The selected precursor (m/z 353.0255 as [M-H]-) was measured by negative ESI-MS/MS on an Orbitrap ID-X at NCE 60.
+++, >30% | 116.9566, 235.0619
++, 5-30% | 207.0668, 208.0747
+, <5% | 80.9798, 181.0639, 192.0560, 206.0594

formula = C17H11ClN4OS
name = 4-chloro-N-(4-{3H-imidazo[4,5-c]pyridin-2-yl}phenyl)thiophene-2-carboxamide
smiles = O=C(Nc1ccc(-c2nc3ccncc3[nH]2)cc1)c1cc(Cl)cs1
